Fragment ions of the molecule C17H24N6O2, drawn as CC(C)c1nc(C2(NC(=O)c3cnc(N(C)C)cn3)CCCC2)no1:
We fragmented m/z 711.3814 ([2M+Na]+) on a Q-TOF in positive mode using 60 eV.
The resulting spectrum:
<pre>
Masse 150.0669, Int. 43 <C7H8N3O+>
Masse 233.1404, Int. 8 <C12H17N4O+>
Masse 255.1219, Int. 24 <C12H16N4NaO+>
Masse 367.1857, Int. 100 <C17H24N6NaO2+>
</pre>
